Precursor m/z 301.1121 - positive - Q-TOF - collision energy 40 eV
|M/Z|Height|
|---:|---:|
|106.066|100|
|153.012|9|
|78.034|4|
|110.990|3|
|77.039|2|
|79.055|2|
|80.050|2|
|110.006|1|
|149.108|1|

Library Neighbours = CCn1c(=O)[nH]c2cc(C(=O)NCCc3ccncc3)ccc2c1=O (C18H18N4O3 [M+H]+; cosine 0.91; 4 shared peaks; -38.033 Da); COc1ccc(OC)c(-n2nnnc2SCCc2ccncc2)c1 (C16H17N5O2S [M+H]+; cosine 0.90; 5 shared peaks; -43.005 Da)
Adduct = [M+H]+
Candidate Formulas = C15H16N4OS (+1.1 ppm), C12H14F2N4O3 (+4.8 ppm), C7H12F4N8O (-7.3 ppm), C10H22FN2O3PS (-8.2 ppm); 40 CHNOPSFCl formulas within 10 ppm
Formula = C15H16N4OS
Fragments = 153.012 C6H5N2OS+, 106.066 C7H8N+, 78.034 C5H4N+
Groups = tertiary amine, pyridine, thiophene
Smiles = CC(c1cccnc1)N(C)Cc1nnc(-c2cccs2)o1
